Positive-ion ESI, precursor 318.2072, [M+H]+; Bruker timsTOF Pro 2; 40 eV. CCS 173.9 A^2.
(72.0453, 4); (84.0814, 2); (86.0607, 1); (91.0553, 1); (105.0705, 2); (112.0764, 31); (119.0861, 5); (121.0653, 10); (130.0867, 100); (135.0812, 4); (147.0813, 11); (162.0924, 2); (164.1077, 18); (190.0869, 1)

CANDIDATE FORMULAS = C12H27N7OS (+0.5 ppm), C19H27NO3 (+2.6 ppm), C14H28ClN5O (+5.3 ppm), C12H24FN7O2 (+7.5 ppm), C16H31NO3S (-8.0 ppm); 12 CHNOPSFCl formulas within 10 ppm
FORMULA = C19H27NO3
FRAGMENTS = 164.1077 C10H14NO+, 147.0813 C10H11O+, 135.0812 C9H11O+, 130.0867 C6H12NO2+, 121.0653 C8H9O+, 119.0861 C9H11+, 112.0764 C6H10NO+, 72.0453 C3H6NO+
RDBE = 7
SMILES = O1CCN(C(=O)C(CC)OC2CCCC2)Cc2cc(C)ccc21
